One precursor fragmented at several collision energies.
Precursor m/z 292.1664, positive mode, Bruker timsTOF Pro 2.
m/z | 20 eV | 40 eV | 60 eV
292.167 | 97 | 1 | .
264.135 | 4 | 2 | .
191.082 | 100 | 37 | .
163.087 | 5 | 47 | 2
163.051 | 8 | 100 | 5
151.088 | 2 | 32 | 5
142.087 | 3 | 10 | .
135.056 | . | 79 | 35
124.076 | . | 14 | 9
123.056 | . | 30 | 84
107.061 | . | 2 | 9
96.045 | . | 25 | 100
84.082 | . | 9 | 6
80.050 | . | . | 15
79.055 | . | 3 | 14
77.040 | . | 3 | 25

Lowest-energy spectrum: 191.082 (C10H11N2O2+) on top. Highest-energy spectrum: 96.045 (C5H6NO+) on top.
Which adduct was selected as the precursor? [M+H]+
Which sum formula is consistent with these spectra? C15H21N3O3
Proposed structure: O=C(Cn1cnc(C2CCC2)cc1=O)NCC1CCCO1
